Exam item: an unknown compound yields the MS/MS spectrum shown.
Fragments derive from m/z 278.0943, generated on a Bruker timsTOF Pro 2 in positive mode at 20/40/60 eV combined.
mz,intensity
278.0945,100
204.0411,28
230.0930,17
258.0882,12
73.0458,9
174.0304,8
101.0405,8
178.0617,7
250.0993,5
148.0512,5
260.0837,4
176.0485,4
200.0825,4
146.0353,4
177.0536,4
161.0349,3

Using [M+H]+, the arithmetic 278.0943 - 1.0073 gives 277.0870 Da for M.
Within 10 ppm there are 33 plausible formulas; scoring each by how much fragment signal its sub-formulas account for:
C13H12FN3O3 +2.7 ppm, 83%
C13H15N3O2S -5.3 ppm, 42%
C7H13FN7O2P +6.4 ppm, 39%
C16H11N3O2 +6.8 ppm, 42%
Under C13H12FN3O3, m/z 204.0411 reads as C9H6N3O3+; under C16H11N3O2 it has no valid formula.
Note: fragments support C13H12FN3O3 best. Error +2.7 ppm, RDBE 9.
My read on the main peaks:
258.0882 C13H12N3O3+, loss of hydrogen fluoride (FH)
250.0993 C12H13FN3O2+, loss of carbon monoxide (CO)
204.0411 C9H6N3O3+, loss of C4H7F
101.0405 C5H6FO+, loss of C8H7N3O2
73.0458 C4H6F+, loss of C9H7N3O3
Bond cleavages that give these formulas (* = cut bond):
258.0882 *C1CC1(C)C(=O)Nc1nc2cc3c(cc2[nH]1)OCO3
204.0411 *C(=O)Nc1nc2cc3c(cc2[nH]1)OCO3
101.0405 *C(=O)C1(C)CC1F
73.0458 *C1(C)CC1F
Note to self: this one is CC1(C(=O)Nc2nc3cc4c(cc3[nH]2)OCO4)CC1F, C13H12FN3O3.
